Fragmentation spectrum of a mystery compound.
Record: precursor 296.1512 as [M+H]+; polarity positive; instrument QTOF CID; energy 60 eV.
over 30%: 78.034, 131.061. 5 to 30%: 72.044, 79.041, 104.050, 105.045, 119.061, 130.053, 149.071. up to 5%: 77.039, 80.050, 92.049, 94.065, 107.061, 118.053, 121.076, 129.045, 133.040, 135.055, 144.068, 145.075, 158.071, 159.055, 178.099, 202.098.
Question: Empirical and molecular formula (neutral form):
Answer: C16H17N5O
Question: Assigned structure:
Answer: CN(C)C(=O)c1ccnc(NCc2cnc3ccccn23)c1
Question: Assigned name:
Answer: 2-[({imidazo[1,2-a]pyridin-3-yl}methyl)amino]-N,N-dimethylpyridine-4-carboxamide
